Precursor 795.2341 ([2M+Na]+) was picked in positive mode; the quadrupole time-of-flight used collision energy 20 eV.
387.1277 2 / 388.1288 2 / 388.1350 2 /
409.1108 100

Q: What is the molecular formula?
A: C19H19FN4O2S
